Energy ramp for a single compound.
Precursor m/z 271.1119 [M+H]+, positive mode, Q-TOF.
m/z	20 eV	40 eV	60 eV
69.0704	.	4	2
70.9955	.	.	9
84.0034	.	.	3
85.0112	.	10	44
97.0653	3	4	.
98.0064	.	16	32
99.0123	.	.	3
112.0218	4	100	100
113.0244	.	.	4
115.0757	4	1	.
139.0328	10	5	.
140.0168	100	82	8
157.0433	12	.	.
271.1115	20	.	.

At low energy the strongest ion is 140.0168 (C6H6NOS+), but at high energy 112.0218 (C5H6NS+) outgrows it.
Question: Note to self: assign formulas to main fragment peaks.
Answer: 157.0433 C6H9N2OS+, 140.0168 C6H6NOS+, 112.0218 C5H6NS+, 98.0064 C4H4NS+
Question: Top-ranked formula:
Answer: C12H18N2O3S
Question: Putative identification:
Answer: 4-methyl-4-[3-(1,3-thiazol-4-yl)propanamido]pentanoic acid
Question: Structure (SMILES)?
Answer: CC(C)(CCC(=O)O)NC(=O)CCc1cscn1
